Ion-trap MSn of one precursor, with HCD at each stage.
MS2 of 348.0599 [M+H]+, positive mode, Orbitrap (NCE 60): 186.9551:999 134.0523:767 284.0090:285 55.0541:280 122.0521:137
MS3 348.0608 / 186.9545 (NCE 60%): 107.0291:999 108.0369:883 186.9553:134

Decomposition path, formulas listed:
C14H20BrFNO3+, minus C7H15NO3 gives C7H5BrF+
Q: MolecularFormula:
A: C14H19BrFNO3
Q: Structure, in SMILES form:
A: C(O)C1CC(O)CN1CC(C)(O)c1ccc(Br)cc1F
Q: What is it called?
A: (3R,5S)-1-[2-(4-bromo-2-fluorophenyl)-2-hydroxypropyl]-5-(hydroxymethyl)pyrrolidin-3-ol
